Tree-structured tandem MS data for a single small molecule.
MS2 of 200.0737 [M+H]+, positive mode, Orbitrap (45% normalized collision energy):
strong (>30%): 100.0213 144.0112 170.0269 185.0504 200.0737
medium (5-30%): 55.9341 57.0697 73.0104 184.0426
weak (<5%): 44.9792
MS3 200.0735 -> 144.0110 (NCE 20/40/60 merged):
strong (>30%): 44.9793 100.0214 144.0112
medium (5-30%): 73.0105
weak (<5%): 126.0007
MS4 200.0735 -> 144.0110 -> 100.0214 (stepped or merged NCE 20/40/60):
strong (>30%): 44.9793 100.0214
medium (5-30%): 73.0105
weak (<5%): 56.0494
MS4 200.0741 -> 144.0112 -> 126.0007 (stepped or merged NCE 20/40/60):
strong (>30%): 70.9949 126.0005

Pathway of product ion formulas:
C9H14NO2S+ -(C4H8)-> C5H6NO2S+ -(CO2)-> C4H6NS+
C9H14NO2S+ -(C4H8)-> C5H6NO2S+ -(H2O)-> C5H4NOS+
Formula: C9H13NO2S
Smiles: Cc1nc(C(C)(C)C)sc1C(=O)O
